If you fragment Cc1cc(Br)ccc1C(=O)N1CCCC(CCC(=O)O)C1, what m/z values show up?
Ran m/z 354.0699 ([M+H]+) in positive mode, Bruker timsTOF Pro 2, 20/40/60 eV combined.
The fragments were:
(89.0393,34); (90.0470,68); (168.9653,319); (196.9605,1000); (354.0711,208)
CCS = 171.4
